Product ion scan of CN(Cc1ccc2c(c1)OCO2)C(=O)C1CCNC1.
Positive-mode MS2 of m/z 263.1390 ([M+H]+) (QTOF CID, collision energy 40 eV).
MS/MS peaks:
tall: 135.045 [C8H7O2+]. medium: 77.039 [C6H5+], 79.054 [C6H7+]. short: 105.034 [C7H5O+].
